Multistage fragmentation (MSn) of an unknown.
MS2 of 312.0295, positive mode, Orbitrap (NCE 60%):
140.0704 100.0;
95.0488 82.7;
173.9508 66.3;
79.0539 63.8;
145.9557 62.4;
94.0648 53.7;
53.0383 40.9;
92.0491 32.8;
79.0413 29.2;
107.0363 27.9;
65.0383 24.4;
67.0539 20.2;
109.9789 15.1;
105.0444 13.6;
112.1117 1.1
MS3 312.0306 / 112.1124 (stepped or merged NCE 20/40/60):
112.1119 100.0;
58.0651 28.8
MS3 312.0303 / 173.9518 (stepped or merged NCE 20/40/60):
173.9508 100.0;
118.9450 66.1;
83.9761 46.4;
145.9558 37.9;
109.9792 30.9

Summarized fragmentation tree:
C13H12Cl2N3O2+, minus C7H10N2O gives C6H2Cl2NO+
adduct: [M+H]+
formula: C13H11Cl2N3O2
smiles: c1ncc(Cl)c(C(=O)NCc2cccc(OC)n2)c1Cl
